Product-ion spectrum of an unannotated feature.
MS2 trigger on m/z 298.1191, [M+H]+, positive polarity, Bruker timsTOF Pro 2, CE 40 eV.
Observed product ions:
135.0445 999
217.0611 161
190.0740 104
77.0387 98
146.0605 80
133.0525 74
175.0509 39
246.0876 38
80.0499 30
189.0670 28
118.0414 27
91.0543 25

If [M+H]+ is correct, the neutral compound is 298.1191 - 1.0073 = 297.1118 Da.
33 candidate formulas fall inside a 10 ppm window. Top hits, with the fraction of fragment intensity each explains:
C9H15N9OS -0.7 ppm, 100%
C16H15N3O3 +1.6 ppm, 100%
C11H16ClN7O +4.5 ppm, 100%
Coverage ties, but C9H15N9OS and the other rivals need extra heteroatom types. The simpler C16H15N3O3 is right (+1.6 ppm; RDBE 11).
Given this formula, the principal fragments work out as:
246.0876 C12H12N3O3+, loss of C4H4
217.0611 C11H9N2O3+, loss of C5H7N
190.0740 C10H10N2O2+, loss of C6H6NO
175.0509 C9H7N2O2+, loss of C7H9NO
77.0387 C6H5+, loss of C10H11N3O3; phenyl
The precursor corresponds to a C16H15N3O3 species with structure C#CC1CN(C(=O)Cc2nnc(-c3ccccc3OC)o2)C1.
